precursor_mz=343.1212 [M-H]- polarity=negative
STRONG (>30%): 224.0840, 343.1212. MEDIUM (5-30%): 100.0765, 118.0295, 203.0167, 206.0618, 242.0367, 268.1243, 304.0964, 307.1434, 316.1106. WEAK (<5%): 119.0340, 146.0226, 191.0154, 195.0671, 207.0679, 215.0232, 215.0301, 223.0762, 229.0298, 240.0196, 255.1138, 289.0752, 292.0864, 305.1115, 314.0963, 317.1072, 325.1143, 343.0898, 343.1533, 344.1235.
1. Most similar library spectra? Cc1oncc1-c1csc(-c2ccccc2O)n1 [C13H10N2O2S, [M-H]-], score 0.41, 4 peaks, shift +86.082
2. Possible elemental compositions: C14H21ClF4N2O (+1.8 ppm), C19H21ClN2O2 (-2.0 ppm), C10H23ClFN6O2P (-2.3 ppm), C16H22ClFN2O3 (-5.3 ppm), C12H24O11 (-9.8 ppm); 71 CHNOPSFCl formulas within 10 ppm
3. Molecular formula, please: C19H21ClN2O2
4. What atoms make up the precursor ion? C19H20ClN2O2-
5. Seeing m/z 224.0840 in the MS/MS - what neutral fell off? C7H5NO
6. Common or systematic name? 2-chloro-5-[(2,2-dimethylpropanamido)methyl]-N,N-bis(prop-2-yn-1-yl)benzamide
7. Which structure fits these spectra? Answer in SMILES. C(C)(C)(C)C(=O)NCc1ccc(Cl)c(C(=O)N(CC#C)CC#C)c1
8. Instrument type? Bruker timsTOF Pro 2
9. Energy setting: 20 eV
10. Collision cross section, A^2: 182.4
